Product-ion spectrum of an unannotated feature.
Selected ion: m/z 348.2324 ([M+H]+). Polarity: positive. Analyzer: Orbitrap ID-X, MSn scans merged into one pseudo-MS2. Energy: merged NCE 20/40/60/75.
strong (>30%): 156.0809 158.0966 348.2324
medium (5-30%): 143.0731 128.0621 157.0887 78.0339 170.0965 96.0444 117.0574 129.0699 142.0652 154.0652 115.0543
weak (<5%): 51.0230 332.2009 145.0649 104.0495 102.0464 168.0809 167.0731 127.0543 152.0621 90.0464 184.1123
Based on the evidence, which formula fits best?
C24H29NO
Based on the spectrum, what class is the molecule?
Steroids and steroid derivatives / Androstane steroids
In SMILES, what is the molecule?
CC12CCC(=O)C=C1CCC1C2CCC2(C)C(c3cccnc3)=CCC12
